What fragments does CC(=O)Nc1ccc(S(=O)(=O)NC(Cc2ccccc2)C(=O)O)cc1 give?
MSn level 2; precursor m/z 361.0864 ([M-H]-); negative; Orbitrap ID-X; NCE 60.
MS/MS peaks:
41.003 (5), 63.962 (4), 77.965 (6), 92.050 (12), 106.053 (3), 134.060 (100), 149.071 (7), 150.055 (6), 198.022 (7), 213.032 (9)
